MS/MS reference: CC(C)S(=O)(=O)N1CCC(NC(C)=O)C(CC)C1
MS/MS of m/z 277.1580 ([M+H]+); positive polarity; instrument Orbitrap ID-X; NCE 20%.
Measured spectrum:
43.054 26
110.096 87
112.112 897
140.053 757
154.159 43
158.063 162
171.149 999
176.074 706
199.090 26
217.101 238
218.121 313
235.148 665
277.158 587
